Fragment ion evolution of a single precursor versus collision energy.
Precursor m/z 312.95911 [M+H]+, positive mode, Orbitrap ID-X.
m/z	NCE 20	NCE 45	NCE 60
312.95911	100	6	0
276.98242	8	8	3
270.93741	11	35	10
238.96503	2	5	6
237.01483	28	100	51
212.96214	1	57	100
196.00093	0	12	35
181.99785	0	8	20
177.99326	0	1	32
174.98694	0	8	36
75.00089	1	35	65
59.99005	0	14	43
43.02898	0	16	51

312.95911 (C8H5ClF3N4S2+) rules the low-energy spectrum, and 212.96214 (C6H3ClF3NS+) rules the high-energy one.
1. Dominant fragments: 212.96214 C6H3ClF3NS+; 181.99785 C6H4ClF3N+; 177.99326 C6H3F3NS+
2. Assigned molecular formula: C8H4ClF3N4S2
3. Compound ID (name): 5-{[3-chloro-5-(trifluoromethyl)-2-pyridinyl]sulfanyl}-1,3,4-thiadiazol-2-amine
4. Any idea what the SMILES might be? Nc1nnc(Sc2ncc(C(F)(F)F)cc2Cl)s1
